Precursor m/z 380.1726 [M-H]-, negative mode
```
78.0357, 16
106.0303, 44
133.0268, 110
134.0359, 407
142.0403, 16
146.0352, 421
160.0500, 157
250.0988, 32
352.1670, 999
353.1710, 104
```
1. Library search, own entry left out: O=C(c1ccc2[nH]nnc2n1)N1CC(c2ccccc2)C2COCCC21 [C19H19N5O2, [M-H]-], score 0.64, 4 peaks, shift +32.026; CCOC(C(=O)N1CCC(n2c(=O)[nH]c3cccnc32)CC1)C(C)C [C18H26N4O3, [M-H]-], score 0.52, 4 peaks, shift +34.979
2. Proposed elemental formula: C20H23N5O3
3. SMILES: CC(NC(=O)c1cccn2nnnc12)C(OC1CCOCC1)c1ccccc1
4. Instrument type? Bruker timsTOF Pro 2
5. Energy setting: stepped 20/40/60 eV
6. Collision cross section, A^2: 196.1
